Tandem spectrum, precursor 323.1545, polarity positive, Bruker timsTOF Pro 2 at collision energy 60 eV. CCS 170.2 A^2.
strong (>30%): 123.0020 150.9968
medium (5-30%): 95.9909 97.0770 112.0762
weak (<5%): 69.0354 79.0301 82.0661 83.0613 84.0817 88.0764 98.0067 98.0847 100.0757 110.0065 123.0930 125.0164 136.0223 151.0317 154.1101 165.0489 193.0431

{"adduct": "[M+H]+", "formula": "C15H22N4O2S", "groups": "alcohol; tertiary amine; piperazine; thiophene", "smiles": "OCCN1CCN(CCCc2nc(-c3cccs3)no2)CC1"}
